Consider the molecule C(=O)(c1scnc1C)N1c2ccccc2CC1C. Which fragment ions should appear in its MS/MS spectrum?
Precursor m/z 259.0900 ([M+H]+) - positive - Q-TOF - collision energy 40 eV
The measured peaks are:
70.9953   0.22 | 73.0107   0.23 | 98.0062   0.21 | 99.0137   0.12 | 100.0218   0.79 | 106.0665   0.12 | 115.0547   0.36 | 116.0527   0.12 | 117.0579   0.27 | 118.0653   0.48 | 126.0013   0.56 | 126.0376   0.08 | 127.0455   0.06 | 132.0449   0.36 | 132.0817   1.00 | 134.0973   0.18 | 140.0502   0.10 | 142.0660   0.94 | 160.0765   0.47 | 259.0903   0.19
Ion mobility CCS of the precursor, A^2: 159.4
